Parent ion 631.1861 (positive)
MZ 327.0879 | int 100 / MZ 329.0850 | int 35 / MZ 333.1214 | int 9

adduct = [2M+Na]+
formula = C16H17ClN2O2
instrument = Bruker timsTOF Pro 2
collision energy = stepped 20/40/60 eV
ccs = 239.7
